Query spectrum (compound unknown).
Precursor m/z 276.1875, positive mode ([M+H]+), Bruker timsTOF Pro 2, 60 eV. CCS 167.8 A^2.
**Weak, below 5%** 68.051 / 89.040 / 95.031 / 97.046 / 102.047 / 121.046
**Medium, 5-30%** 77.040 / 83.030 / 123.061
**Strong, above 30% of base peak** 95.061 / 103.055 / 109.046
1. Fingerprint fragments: 109.046 = fluorobenzyl; 77.040 = phenyl
2. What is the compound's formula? C16H22FN3
3. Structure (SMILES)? Cc1n[nH]cc1CNC(c1ccc(F)cc1)C(C)(C)C
